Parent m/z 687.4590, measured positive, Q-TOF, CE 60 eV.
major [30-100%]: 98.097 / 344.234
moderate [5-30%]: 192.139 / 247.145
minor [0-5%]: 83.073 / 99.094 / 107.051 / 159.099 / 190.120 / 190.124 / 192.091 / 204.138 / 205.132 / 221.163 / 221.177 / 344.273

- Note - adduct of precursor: [2M+H]+
- What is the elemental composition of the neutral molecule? C20H29N3O2
- Annotate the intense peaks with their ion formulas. 344.234 C20H30N3O2+, 247.145 C14H19N2O2+, 192.139 C12H18NO+, 98.097 C6H12N+
- Annotation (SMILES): C(C#C)(NC(=O)NCc1ccc(OC2CCN(C)CC2)cc1)C(C)C
